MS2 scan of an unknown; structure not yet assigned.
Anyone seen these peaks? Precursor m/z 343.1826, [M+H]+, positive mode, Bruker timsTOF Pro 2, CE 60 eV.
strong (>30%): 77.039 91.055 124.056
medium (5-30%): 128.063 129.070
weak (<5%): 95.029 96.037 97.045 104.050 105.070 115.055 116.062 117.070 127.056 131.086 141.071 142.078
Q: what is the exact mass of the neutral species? 342.1744. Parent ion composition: C20H24FN2O2+. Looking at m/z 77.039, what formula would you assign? C6H5+. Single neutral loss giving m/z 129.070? C10H15FN2O2. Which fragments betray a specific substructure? 77.039 = phenyl. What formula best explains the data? C20H23FN2O2. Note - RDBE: 10. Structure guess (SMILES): O=C(CNc1ccccc1F)NCC1(c2ccccc2)CCOCC1.
